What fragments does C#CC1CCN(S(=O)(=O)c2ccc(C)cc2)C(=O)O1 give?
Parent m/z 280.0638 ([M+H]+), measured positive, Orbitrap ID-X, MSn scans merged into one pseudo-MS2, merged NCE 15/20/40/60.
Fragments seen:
mz,intensity,formula
41.039,3,C3H5+
63.023,3,C5H3+
65.038,75,C5H5+
80.049,4,C5H6N+
91.054,100,C7H7+
109.065,26,
139.021,3,C7H7OS+
155.016,76,C7H7O2S+
184.043,52,C8H10NO2S+
280.064,10,C13H14NO4S+
